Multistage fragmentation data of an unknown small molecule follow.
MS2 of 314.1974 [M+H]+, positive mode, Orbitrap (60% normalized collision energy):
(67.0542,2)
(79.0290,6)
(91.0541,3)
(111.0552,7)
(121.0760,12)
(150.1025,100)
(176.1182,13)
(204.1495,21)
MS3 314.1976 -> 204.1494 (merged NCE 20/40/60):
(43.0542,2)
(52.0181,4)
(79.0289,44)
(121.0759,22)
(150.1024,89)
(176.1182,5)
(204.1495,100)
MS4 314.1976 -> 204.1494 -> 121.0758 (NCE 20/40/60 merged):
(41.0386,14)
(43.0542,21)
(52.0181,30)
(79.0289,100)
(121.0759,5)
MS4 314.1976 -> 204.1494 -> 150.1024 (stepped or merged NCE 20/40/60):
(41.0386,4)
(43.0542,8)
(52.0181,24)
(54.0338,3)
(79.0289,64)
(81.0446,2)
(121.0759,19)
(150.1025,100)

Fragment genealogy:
C17H24N5O+ -(C5H6N2O)-> C12H18N3+ -(C5H9N)-> C7H9N2+
C17H24N5O+ -(C5H6N2O)-> C12H18N3+ -(C4H6)-> C8H12N3+
Formula	C17H23N5O
Smiles	Cc1cnc(OC2CCN(c3ccnc(C(C)C)n3)CC2)nc1
